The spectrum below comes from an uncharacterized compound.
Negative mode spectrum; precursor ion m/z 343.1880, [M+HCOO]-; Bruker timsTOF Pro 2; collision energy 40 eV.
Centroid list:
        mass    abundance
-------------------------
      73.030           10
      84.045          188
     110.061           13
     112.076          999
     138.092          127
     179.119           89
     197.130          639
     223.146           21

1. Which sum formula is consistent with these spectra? C15H26N2O4
2. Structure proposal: COC(=O)CC(C)NC(=O)CC(C)NC(=O)C1CCCC1
